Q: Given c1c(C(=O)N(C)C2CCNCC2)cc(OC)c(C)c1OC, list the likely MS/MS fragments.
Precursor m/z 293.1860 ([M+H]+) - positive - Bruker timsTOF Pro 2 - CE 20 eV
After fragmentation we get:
84.082 : 12 (C5H10N+)
179.071 : 100 (C10H11O3+)
210.113 : 22 (C11H16NO3+)
293.186 : 48 (C16H25N2O3+)
Collision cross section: 178.2
